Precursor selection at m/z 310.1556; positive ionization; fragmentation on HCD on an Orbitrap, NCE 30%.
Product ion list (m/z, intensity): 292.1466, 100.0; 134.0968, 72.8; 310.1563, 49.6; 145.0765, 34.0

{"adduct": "[M+H]+", "formula": "C18H19N3O2", "groups": "amide; alcohol; benzene ring; imidazole", "smiles": "CCN(C(=O)Cn1c(CO)nc2ccccc21)c1ccccc1"}
